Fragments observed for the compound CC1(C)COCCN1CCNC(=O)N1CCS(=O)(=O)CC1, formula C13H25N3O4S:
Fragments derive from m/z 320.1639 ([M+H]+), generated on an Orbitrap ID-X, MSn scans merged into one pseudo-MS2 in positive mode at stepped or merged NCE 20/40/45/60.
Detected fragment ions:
strong (>30%): 205.0641 [C7H13N2O3S+] 320.1634 [C13H26N3O4S+]
medium (5-30%): 42.0338 [C2H4N+] 55.0542 [C4H7+] 70.0287 [C3H4NO+] 113.0708 [C5H9N2O+] 136.0426 [C4H10NO2S+]
weak (<5%): 44.0495 [C2H6N+] 69.0446 [C3H5N2+] 70.0650 [C4H8N+] 71.0602 [C3H7N2+] 86.0474 [C3H6N2O+] 161.0379 [C5H9N2O2S+] 162.0219 [C5H8NO3S+] 185.1284 [C9H17N2O2+]
